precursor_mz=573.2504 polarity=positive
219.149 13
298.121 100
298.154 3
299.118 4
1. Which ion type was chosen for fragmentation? [2M+Na]+
2. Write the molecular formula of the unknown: C11H21N3O3S
3. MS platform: Bruker timsTOF Pro 2
4. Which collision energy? 40 eV
5. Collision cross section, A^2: 231.9
